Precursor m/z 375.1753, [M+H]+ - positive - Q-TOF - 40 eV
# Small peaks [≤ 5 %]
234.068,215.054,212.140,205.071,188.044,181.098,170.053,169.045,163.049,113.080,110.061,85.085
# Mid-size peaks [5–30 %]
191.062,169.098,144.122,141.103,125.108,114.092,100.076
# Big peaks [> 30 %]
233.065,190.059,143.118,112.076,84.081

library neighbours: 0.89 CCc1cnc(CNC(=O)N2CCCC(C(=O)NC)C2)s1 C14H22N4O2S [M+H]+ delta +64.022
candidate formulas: C15H21F3N6O2 (+0.6 ppm), C10H22ClF3N10 (+2.9 ppm), C20H26F4S (-3.0 ppm), C11H28FN6O3PS (+4.0 ppm), C13H20F6N6 (+7.1 ppm); 89 CHNOPSFCl formulas within 10 ppm
formula: C15H21F3N6O2
diagnostic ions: 84.081 = tetrahydropyridinium (piperidine type)
smiles: CNC(=O)C1CCCN(C(=O)NCCNc2nccc(C(F)(F)F)n2)C1
